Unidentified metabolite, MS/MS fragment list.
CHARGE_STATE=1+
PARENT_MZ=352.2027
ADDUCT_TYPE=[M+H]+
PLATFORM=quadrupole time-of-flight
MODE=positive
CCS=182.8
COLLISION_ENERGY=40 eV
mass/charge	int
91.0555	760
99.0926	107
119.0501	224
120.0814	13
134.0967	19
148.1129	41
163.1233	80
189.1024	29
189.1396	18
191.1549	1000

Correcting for [M+H]+, the parent compound comes out at 352.2027 - 1.0073 = 351.1954 Da.
32 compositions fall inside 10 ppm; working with C21H25N3O2 (+2.1 ppm; RDBE 11).
Assigned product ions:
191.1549 C12H19N2+, loss of C9H7NO2
163.1233 C10H15N2+, loss of C11H11NO2
148.1129 C10H14N+, loss of C11H12N2O2
119.0501 C8H7O+, loss of C13H19N3O
99.0926 C5H11N2+, loss of C16H15NO2
91.0555 C7H7+, loss of C14H19N3O2; benzyl/tropylium
Fragment-to-structure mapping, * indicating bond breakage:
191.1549 *N1CCCN(Cc2ccccc2)CC1
119.0501 *C1COc2ccccc21
99.0926 *N1CCCN(*)CC1
91.0555 *Cc1ccccc1
Everything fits 4-benzyl-N-(2,3-dihydro-1-benzofuran-3-yl)-1,4-diazepane-1-carboxamide, C21H25N3O2, SMILES O=C(NC1COc2ccccc21)N1CCCN(Cc2ccccc2)CC1.
